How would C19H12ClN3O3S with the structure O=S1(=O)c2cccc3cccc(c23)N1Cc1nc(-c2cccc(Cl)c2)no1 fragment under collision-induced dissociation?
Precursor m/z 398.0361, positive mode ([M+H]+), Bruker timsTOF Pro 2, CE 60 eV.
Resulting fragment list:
s > 30 %:
127.055
m 5–30 %:
154.066, 172.022, 173.030
w ≤ 5 %:
218.027
